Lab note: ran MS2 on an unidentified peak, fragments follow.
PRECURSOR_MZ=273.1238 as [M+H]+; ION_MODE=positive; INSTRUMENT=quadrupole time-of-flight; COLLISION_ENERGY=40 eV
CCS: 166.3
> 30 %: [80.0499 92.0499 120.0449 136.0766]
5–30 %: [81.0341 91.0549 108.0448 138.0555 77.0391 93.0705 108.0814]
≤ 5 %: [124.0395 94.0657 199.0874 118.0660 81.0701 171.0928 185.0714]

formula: C15H16N2O3
groups: ester, pyridine
smiles: CCOc1cccc(COC(=O)c2cncc(C)c2)n1
name: (6-ethoxypyridin-2-yl)methyl 5-methylpyridine-3-carboxylate
